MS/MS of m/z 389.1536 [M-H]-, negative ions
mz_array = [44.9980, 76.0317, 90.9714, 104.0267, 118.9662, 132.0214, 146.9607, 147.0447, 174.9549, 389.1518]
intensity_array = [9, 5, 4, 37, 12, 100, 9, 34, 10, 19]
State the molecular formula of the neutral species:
C20H26N2O4S
Can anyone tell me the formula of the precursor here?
C20H25N2O4S-
Main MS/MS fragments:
147.0447 C9H7O2-; 132.0214 C8H4O2-; 104.0267 C7H4O-
Functional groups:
amide, methoxy, tertiary amine, thioether, benzene ring, morpholine, furan
Q: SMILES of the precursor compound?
COc1cccc2cc(C(=O)NCC3(N4CCOCC4)CCSCC3)oc12
MS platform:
Orbitrap ID-X, MSn scans merged into one pseudo-MS2
CE:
stepped or merged NCE 20/40/45/60
